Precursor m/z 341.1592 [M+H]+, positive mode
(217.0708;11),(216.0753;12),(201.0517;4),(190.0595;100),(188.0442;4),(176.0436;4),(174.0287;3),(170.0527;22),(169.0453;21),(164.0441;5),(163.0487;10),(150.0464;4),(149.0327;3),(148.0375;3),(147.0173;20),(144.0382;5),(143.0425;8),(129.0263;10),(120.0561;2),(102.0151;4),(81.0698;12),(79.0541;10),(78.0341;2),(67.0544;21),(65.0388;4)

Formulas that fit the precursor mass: C16H19F3N4O (+2.4 ppm), C15H24ClF3N2O (-2.9 ppm), C10H22ClFN8O2 (-5.6 ppm), C12H26FN4O2PS (+6.2 ppm), C15H29FO3S2 (-6.7 ppm); 49 CHNOPSFCl formulas within 10 ppm. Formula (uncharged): C16H19F3N4O. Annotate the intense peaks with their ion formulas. 190.0595 C7H7F3N3+; 170.0527 C7H6F2N3+; 67.0544 C5H7+. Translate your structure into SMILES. C1=CCCC1CC(=O)N1CCN(c2nccc(C(F)(F)F)n2)CC1. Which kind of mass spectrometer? Bruker timsTOF Pro 2. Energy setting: 60 eV. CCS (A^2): 179.6.
